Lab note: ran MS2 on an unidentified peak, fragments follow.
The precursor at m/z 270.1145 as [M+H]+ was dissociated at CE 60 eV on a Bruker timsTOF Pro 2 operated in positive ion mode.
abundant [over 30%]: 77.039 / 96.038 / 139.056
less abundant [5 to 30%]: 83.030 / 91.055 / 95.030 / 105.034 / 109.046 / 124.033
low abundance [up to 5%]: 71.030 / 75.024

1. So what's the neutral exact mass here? 269.1063
2. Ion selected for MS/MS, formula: C13H17FNO4+
3. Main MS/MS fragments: 139.056 C8H8FO+, 124.033 C7H5FO+, 109.046 C7H6F+, 96.038 C6H5F+, 83.030 C5H4F+
4. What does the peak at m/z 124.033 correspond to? C7H5FO+
5. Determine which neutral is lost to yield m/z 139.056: C5H9NO3
6. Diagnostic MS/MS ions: 109.046 = fluorobenzyl
7. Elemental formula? C13H16FNO4
8. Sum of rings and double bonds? 6
9. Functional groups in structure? carboxylic acid; amide; methoxy; benzene ring; aryl fluoride
10. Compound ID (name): 2-[2-(3-fluoro-4-methoxyphenyl)acetamido]-2-methylpropanoic acid
11. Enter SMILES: C(C)(C)(NC(=O)Cc1ccc(OC)c(F)c1)C(=O)O
